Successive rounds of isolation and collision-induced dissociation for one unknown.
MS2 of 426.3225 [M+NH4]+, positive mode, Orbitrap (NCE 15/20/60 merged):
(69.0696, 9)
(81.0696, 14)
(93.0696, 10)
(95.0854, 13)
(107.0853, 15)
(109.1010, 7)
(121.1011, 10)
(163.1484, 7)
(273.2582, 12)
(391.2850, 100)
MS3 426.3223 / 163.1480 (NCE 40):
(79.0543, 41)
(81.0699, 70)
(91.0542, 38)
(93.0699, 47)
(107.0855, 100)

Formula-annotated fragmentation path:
C24H44NO5+, minus C12H25NO5 gives C12H19+
Formula	C24H40O5
Smiles	C(=O)(O)CCC(=O)OCCC(C)CCC1C(=C)CCC2C(C)(C)C(O)CCC12C
Name	4-((5-(6-Hydroxy-5,5,8a-trimethyl-2-methylenedecahydro-1-naphthalenyl)-3-methylpentyl)oxy)-4-oxobutanoic acid
